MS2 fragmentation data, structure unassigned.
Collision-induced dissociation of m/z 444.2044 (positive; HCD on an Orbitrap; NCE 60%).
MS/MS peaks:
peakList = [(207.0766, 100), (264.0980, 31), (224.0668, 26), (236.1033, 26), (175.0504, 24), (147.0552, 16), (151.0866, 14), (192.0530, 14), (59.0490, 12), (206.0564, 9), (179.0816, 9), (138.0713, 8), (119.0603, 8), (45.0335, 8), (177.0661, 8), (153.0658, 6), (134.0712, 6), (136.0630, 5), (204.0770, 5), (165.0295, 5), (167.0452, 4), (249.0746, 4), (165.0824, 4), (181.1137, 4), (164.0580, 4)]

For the [M+H]+ case the neutral comes to 444.2044 - 1.0073 = 443.1971 Da.
Accurate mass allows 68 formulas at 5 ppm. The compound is C22H26FN5O4 (+0.5 ppm, 12 rings plus double bonds).
Explaining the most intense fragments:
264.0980 C12H14N3O4+, loss of C10H13FN2
236.1033 C11H14N3O3+, loss of C11H13FN2O
207.0766 C10H11N2O3+, loss of C12H16FN3O
175.0504 C9H7N2O2+, loss of C13H20FN3O2
59.0490 C3H7O+, loss of C19H20FN5O3
Parts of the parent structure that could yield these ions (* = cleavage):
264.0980 *C(=O)c1cc2c(=O)n(C)c(=O)n(C)c2n1CCOC
236.1033 *c1cc2c(=O)n(C)c(=O)n(C)c2n1CCOC
59.0490 *CCOC
In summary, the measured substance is COCCn1c(C(=O)N2CCN(c3ccccc3F)CC2)cc2c(=O)n(C)c(=O)n(C)c21, of composition C22H26FN5O4.
Some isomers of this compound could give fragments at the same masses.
